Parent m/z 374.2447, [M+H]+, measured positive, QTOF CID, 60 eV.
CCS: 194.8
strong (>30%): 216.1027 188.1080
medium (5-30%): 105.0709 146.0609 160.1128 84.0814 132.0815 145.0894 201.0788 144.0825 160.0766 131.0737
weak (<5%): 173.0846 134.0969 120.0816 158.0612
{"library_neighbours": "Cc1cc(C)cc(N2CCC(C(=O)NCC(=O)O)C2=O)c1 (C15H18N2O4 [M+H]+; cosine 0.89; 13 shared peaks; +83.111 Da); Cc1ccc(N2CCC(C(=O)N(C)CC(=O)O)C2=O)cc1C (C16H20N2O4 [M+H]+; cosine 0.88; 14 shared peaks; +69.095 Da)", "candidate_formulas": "C21H31N3O3 (+2.4 ppm), C18H35ClF3NO (+4.0 ppm), C15H32N7O2P (+5.1 ppm); 28 CHNOPSFCl formulas within 10 ppm", "formula": "C21H31N3O3", "fragments": "216.1027 C13H14NO2+; 188.1080 C12H14NO+; 160.1128 C11H14N+; 146.0609 C9H8NO+; 145.0894 C10H11N+; 132.0815 C9H10N+; 105.0709 C8H9+; 84.0814 C5H10N+", "groups": "amide; lactam; primary amine; benzene ring; piperidine", "smiles": "Cc1ccc(N2CCC(C(=O)N3CCC(OCCCN)CC3)C2=O)cc1C", "name": "3-[4-(3-aminopropoxy)piperidine-1-carbonyl]-1-(3,4-dimethylphenyl)pyrrolidin-2-one"}
